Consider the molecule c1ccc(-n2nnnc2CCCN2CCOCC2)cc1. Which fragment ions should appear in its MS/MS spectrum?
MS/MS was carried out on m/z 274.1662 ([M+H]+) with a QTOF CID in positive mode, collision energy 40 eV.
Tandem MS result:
MZ: 77.040 92.050 98.097 100.076 104.050 106.066 118.053 119.061 126.092 128.108 131.061 144.079 146.098 155.119 157.076 158.084 159.093 161.108
relative abundance: 4 15 4 98 8 3 5 12 10 17 37 9 5 7 3 5 100 3
Ion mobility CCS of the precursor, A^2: 164.0
